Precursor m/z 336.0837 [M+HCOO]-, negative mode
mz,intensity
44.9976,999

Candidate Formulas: C13H13N3O5 (-0.1 ppm), C12H19FNO2PS (-1.1 ppm), C8H13F4N3O4 (+4.4 ppm), C14H14FN3OS (+4.6 ppm), C14H9N7O (-4.7 ppm); 18 CHNOPSFCl formulas within 5 ppm
Formula: C13H13N3O5
Smiles: CC(=O)N1CC2CC(C1)c1cc([N+](=O)[O-])c([N+](=O)[O-])cc12
Instrument: Orbitrap ID-X
Collision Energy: NCE 60
